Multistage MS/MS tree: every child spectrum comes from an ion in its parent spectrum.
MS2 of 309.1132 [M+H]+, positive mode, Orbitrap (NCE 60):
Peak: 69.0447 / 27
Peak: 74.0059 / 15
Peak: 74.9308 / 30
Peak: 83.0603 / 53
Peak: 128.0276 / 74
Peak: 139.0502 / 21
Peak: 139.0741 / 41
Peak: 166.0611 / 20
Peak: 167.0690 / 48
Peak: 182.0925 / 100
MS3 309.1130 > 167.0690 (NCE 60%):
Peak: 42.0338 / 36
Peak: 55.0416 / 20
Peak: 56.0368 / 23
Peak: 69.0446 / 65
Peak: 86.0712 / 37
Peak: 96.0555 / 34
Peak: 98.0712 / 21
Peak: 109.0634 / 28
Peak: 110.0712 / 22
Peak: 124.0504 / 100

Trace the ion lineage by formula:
C12H17N6O2S+ -(C5H8N3S)-> C7H9N3O2+
Q: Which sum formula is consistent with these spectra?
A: C12H16N6O2S
Q: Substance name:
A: 4,6-dimethoxy-2-[4-(1,2,5-thiadiazol-3-yl)piperazin-1-yl]pyrimidine
Q: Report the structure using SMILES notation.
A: COc1cc(OC)nc(N2CCN(c3cnsn3)CC2)n1
